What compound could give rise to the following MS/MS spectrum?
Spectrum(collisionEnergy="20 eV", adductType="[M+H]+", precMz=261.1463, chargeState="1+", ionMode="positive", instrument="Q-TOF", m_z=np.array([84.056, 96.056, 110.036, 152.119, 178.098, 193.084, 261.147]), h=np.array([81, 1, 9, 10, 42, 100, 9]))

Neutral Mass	260.1386
Precursor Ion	C12H17N6O+
Fragments	193.084 C7H9N6O+, 178.098 C9H12N3O+, 152.119 C8H14N3+, 110.036 C4H4N3O+, 84.056 C3H6N3+
Formula	C12H16N6O
Rdbe	8
Groups	urea; pyrazole
Smiles	CC(C1CC1)n1nccc1NC(=O)Nc1cc[nH]n1
